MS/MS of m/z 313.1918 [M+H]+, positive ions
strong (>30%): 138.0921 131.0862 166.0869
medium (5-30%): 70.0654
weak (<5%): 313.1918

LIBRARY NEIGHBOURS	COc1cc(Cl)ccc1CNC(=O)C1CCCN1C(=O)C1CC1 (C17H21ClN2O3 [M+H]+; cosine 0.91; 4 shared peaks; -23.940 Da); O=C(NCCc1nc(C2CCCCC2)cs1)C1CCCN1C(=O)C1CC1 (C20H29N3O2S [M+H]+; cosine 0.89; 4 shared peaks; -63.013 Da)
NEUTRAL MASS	312.1838
CANDIDATE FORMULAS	C14H27F3N2S (-0.6 ppm), C13H30Cl2N4 (-0.7 ppm), C19H24N2O2 (+2.4 ppm), C12H29FN4S2 (+8.8 ppm); 26 CHNOPSFCl formulas within 10 ppm
FORMULA	C19H24N2O2
FRAGMENTS	166.0869 C9H12NO2+; 138.0921 C8H12NO+; 131.0862 C10H11+
DIAGNOSTIC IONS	70.0654 = pyrrolinium (proline/pyrrolidine immonium)
SMILES	O=C(NCc1ccc(C2CC2)cc1)C1CCCN1C(=O)C1CC1
NAME	(2S)-1-cyclopropanecarbonyl-N-[(4-cyclopropylphenyl)methyl]pyrrolidine-2-carboxamide
INSTRUMENT	Bruker timsTOF Pro 2
COLLISION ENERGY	20 eV
CCS	184.0
